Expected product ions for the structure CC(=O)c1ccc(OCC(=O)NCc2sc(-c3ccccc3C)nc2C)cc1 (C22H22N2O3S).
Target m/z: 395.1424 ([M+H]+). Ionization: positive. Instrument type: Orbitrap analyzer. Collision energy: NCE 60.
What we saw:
217.0793 <100%> 203.0761 <50%> 202.0683 <16%> 230.0633 <9%> 109.0516 <9%> 152.0523 <9%> 150.0367 <7%> 161.0413 <7%> 100.0209 <7%> 135.0257 <7%> 188.0524 <4%> 110.0593 <4%> 143.0395 <3%> 190.0682 <3%> 128.0614 <3%> 245.0751 <3%>
